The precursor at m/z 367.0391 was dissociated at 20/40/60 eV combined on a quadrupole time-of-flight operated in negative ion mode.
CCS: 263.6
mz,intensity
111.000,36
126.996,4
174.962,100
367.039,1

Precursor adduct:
[M-H]-
So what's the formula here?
C13H13ClN6O3S
SMILES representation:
Cc1nc(Cn2nnc(NS(=O)(=O)c3ccc(Cl)cc3)c2C)no1
